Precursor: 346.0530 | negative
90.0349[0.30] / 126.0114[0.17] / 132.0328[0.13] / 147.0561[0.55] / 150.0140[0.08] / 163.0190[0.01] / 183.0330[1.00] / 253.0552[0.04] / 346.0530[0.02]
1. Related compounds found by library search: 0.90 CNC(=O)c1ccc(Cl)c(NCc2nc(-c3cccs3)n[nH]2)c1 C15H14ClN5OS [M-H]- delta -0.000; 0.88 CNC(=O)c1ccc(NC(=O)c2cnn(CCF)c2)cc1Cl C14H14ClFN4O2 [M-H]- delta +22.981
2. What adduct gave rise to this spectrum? [M-H]-
3. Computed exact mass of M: 347.0608
4. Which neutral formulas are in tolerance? C15H14ClN5OS (-1.4 ppm), C9H13ClF3N5O4 (-1.6 ppm), C7H13Cl2F2N9O (+4.2 ppm), C12H14FN3O6S (+4.4 ppm); 104 CHNOPSFCl formulas within 10 ppm
5. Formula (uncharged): C15H14ClN5OS
6. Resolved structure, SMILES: CNC(=O)c1ccc(NCc2nc(-c3cccs3)n[nH]2)cc1Cl
7. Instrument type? Bruker timsTOF Pro 2
8. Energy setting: 40 eV
9. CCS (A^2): 188.6
